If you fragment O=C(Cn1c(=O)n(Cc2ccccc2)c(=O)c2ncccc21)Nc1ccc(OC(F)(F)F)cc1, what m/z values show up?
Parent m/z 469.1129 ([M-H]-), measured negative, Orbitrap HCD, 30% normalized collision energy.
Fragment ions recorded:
292.073  100 [C16H10N3O3-] / 266.093  50 [C15H12N3O2-] / 252.078  35 [C14H10N3O2-] / 176.032  10 [C7H5F3NO-] / 469.114  5 [C23H16F3N4O4-]
